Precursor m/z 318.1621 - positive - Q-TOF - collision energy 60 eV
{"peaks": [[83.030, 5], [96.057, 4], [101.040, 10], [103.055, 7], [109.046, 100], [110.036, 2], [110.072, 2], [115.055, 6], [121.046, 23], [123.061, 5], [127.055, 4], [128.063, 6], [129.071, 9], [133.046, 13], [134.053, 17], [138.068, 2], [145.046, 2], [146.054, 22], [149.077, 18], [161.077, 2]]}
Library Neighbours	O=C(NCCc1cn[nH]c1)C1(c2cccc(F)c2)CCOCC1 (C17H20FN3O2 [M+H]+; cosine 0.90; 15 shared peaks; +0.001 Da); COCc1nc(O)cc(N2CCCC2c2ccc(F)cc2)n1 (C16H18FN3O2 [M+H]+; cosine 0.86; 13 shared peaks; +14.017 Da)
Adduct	[M+H]+
Formula	C17H20FN3O2
Smiles	CCn1cc(NC(=O)C2(c3cccc(F)c3)CCOCC2)cn1
